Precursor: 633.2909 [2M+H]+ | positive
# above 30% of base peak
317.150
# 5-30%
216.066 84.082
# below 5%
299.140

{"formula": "C17H20N2O4", "fragments": "317.150 C17H21N2O4+; 216.066 C12H10NO3+; 84.082 C5H10N+", "groups": "amide; imide; alcohol; benzene ring; pyrrolidine", "smiles": "O=C(c1ccc(CC2CC(=O)NC2=O)cc1)N1CCCC1CO", "instrument": "Bruker timsTOF Pro 2", "collision_energy": "40 eV", "ccs": "233.3"}
